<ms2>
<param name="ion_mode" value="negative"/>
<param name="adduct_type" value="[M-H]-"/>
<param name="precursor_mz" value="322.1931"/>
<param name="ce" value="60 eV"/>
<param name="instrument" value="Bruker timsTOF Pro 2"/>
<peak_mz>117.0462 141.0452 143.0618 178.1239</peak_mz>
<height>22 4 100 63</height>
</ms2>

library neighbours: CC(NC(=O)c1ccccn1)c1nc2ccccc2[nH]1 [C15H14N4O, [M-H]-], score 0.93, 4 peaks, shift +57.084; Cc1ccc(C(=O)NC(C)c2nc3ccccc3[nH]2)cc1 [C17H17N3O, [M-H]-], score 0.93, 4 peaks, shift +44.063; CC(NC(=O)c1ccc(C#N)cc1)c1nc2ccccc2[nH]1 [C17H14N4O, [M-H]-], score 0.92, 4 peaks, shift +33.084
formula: C20H25N3O
fragments: 178.1239 C11H16NO-, 143.0618 C9H7N2-, 141.0452 C9H5N2-, 117.0462 C7H5N2-
name: N-[(1S)-1-(1H-1,3-benzodiazol-2-yl)ethyl]adamantane-1-carboxamide
smiles: c1cccc2nc(C(C)NC(=O)C34CC5CC(CC(C5)C3)C4)[nH]c12
